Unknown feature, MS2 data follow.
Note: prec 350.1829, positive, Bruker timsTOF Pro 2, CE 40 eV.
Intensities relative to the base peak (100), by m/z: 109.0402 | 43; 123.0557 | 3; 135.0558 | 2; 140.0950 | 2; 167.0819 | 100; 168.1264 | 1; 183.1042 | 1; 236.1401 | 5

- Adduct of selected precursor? [M+H]+
- What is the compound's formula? C16H23N5O4
- What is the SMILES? O1CC(NC(=O)c2cn(CCOC)nc2C)C(Oc2cnn(C)c2)C1
